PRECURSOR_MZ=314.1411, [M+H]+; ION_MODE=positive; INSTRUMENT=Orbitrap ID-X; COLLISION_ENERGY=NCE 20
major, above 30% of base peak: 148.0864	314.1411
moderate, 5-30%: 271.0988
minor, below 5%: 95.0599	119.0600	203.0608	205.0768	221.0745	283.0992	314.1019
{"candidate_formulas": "C16H16FN5O (-0.2 ppm), C16H24FNS2 (+1.3 ppm), C18H20ClN3 (-2.4 ppm), C13H17F2N5O2 (-3.9 ppm), C11H16F5N5 (+4.0 ppm); 16 CHNOPSFCl formulas within 5 ppm", "formula": "C16H16FN5O", "smiles": "Cc1ccc(N2CC(N(C)c3nc4ccc(F)cc4o3)C2)nn1"}
